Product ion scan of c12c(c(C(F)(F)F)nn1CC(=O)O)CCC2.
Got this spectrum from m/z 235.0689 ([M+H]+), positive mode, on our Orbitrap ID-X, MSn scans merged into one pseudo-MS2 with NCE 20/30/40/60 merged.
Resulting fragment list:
```text
65.0384 : 6,
119.0602 : 7,
124.0391 : 5,
141.0257 : 10,
141.0509 : 5,
148.0366 : 13,
189.0633 : 100,
235.0689 : 59
```
